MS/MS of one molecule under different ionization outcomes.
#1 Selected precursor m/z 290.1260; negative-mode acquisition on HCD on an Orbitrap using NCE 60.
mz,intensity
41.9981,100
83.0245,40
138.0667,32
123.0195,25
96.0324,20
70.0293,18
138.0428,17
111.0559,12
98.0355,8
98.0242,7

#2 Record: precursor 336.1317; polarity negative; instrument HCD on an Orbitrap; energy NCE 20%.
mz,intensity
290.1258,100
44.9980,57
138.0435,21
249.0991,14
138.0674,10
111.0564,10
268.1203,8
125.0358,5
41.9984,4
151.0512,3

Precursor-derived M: 291.1333 from 290.1260 as [M-H]-, 291.1335 from 336.1317 as [M+HCOO]-.
Q: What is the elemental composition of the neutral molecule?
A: C13H17N5O3
Q: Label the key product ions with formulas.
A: from the [M-H]- precursor, 138.0667 C6H8N3O-, 123.0195 C5H3N2O2-, 111.0559 C5H7N2O-, 98.0355 C3H4N3O-, 41.9981 CNO-
Q: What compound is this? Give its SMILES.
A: Cc1noc(C)c1NC(=O)Cn1nc2n(c1=O)CCCC2
